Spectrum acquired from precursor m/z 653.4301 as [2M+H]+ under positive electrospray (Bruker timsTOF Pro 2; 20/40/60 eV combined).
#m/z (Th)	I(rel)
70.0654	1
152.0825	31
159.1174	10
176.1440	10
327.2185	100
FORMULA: C19H26N4O
FRAGMENTS: 327.2185 C19H27N4O+; 176.1440 C12H18N+; 159.1174 C12H15+; 152.0825 C7H10N3O+
GROUPS: urea, benzene ring, pyrrolidine, pyrazole
SMILES: Cc1ccc(C)c(C2CCCN2C(=O)Nc2c(C)nn(C)c2C)c1
